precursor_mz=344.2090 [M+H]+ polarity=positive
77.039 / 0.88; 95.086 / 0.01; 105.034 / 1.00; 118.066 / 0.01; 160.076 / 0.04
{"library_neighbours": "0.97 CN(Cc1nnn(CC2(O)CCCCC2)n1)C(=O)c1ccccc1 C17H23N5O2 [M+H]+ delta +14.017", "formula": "C18H25N5O2", "fragments": "105.034 C7H5O+; 77.039 C6H5+", "diagnostic_ions": "105.034 = benzoyl; 77.039 = phenyl", "rdbe": "9", "smiles": "c1ccc(C(=O)N(C)Cc2nnn(CC3(O)CCC(C)CC3)n2)cc1", "instrument": "Bruker timsTOF Pro 2", "collision_energy": "60 eV", "ccs": "188.4"}
